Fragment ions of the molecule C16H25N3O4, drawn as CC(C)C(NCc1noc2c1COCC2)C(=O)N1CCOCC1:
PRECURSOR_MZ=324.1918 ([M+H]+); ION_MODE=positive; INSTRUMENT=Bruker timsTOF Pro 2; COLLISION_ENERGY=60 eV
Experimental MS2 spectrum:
mz & Relative % & ion \\
84.082 & 100 & C5H10N+ \\
88.076 & 7 & C4H10NO+ \\
94.066 & 9 & C6H8N+ \\
96.045 & 8 & C5H6NO+ \\
100.076 & 8 & C5H10NO+ \\
108.081 & 8 & C7H10N+ \\
136.076 & 6 & C8H10NO+ \\
164.095 & 7 & C9H12N2O+ \\
CCS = 178.1
